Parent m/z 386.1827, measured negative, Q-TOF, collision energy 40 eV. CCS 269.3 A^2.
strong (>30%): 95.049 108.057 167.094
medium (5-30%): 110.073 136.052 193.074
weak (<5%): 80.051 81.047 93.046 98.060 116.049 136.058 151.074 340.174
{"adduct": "[M+HCOO]-", "neutral_mass": "341.1852", "precursor_ion": "C19H24N5O4-", "fragments": "167.094 C7H11N4O-; 110.073 C5H8N3-; 108.057 C5H6N3-", "formula": "C18H23N5O2", "rdbe": "10", "groups": "amide, urea, benzene ring, pyrazole", "smiles": "CNC(=O)Cn1nc(NC(=O)NC2CCCc3ccccc32)cc1C", "name": "N-methyl-2-[5-methyl-3-({[(1R)-1,2,3,4-tetrahydronaphthalen-1-yl]carbamoyl}amino)-1H-pyrazol-1-yl]acetamide"}
